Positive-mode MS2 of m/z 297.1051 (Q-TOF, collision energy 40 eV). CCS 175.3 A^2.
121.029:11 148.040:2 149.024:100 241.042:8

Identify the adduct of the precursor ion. [M+H]+. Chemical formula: C14H14F2N2O3. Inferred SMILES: CC(C)(C)OC(=O)c1ccc(-c2nnc(C(F)F)o2)cc1. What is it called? tert-butyl 4-[5-(difluoromethyl)-1,3,4-oxadiazol-2-yl]benzoate.
